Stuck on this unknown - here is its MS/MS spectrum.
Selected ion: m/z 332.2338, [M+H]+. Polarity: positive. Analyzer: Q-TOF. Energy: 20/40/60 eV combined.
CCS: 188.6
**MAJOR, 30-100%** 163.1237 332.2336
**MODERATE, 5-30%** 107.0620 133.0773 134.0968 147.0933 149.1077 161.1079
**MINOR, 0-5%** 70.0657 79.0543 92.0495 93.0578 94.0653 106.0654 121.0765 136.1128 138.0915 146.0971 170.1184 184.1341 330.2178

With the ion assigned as [M+H]+, the free molecule has mass 332.2338 - 1.0073 = 331.2265.
Formula: C19H29N3O2, +1.6 ppm, RDBE 7 (one of 13 candidates at 10 ppm).
Going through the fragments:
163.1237 C10H15N2+, loss of C9H15NO2
161.1079 C10H13N2+, loss of C9H17NO2
149.1077 C9H13N2+, loss of C10H17NO2
147.0933 C9H11N2+, loss of C10H19NO2
134.0968 C9H12N+, loss of C10H18N2O2
133.0773 C8H9N2+, loss of C11H21NO2
121.0765 C7H9N2+, loss of C12H21NO2
107.0620 C6H7N2+, loss of C13H23NO2
94.0653 C6H8N+, loss of C13H22N2O2
Explained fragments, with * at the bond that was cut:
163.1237 *Cc1ccc(N2CCCC2)nc1
161.1079 *Cc1ccc(N2CCCC2)nc1
149.1077 *c1ccc(N2CCCC2)nc1
147.0933 *c1ccc(N2CCCC2)nc1
We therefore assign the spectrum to COC1CCC2OCCN(Cc3ccc(N4CCCC4)nc3)C2C1, a compound of formula C19H29N3O2.
